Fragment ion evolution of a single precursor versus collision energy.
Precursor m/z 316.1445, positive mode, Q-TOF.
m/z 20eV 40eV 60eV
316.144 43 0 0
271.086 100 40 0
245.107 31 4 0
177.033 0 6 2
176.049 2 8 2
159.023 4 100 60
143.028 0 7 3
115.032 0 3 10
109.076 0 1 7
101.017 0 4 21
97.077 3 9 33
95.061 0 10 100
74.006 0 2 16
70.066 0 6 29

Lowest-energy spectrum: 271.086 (C10H15N4O3S+) on top. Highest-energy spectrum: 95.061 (C5H7N2+) on top.
1. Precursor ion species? [M+H]+
2. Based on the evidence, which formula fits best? C12H21N5O3S
3. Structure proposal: CCNC(=O)N1CCC(NS(=O)(=O)c2cn(C)c(C)n2)C1
